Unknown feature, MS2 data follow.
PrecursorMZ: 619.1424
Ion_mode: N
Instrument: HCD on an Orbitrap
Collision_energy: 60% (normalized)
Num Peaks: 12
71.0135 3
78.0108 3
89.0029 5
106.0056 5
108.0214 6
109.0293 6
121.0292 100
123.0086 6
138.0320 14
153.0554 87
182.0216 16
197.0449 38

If [M+Cl]- is correct, the neutral compound is 619.1424 - 34.9694 = 584.1730 Da.
395 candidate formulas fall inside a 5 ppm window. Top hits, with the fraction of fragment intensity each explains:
C23H24N10O9 +0.4 ppm, 100%
C32H34Cl2O6 -0.4 ppm, 100%
C26H32O15 -1.9 ppm, 100%
Fragment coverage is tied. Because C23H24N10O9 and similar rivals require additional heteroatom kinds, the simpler C26H32O15 is chosen (-1.9 ppm; RDBE 11).
Working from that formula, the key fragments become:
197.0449 C9H9O5-, loss of C17H23ClO10
182.0216 C8H6O5-, loss of C18H26ClO10
153.0554 C8H9O3-, loss of C18H23ClO12
138.0320 C7H6O3-, loss of C19H26ClO12
121.0292 C7H5O2-, loss of C19H27ClO13
109.0293 C6H5O2-, loss of C20H27ClO13
108.0214 C6H4O2-, loss of C20H28ClO13
The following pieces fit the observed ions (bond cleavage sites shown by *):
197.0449 *OC(=O)c1cc(OC)c(O)c(OC)c1
153.0554 *c1cc(OC)c(O)c(OC)c1
109.0293 *Oc1ccc(O)cc1
108.0214 *Oc1ccc(O)cc1
Can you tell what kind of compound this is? Phenylpropanoids and polyketides > Tannins > Hydrolyzable tannins
Verdict: Seguinoside F, formula C26H32O15, SMILES COc1cc(C(=O)OCC2(O)COC(OC3C(Oc4ccc(O)cc4)OC(CO)C(O)C3O)C2O)cc(OC)c1O.
